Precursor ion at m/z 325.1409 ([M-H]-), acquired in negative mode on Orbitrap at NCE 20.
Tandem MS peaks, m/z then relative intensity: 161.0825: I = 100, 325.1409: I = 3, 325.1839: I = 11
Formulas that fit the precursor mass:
C21H20F2O (-0.1 ppm), C15H22N2O6 (+1.2 ppm), C16H18N6O2 (-2.9 ppm), C9H23FN8S2 (+3.3 ppm), C16H20F6 (+3.9 ppm); 25 CHNOPSFCl formulas within 5 ppm
Which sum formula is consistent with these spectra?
C16H18N6O2
For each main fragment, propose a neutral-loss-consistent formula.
161.0825 C8H9N4-
To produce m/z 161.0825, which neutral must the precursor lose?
C8H8N2O2
Structure, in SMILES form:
COc1ncccc1CNC(=O)Nc1cnc2c(c1)c(C)nn2C
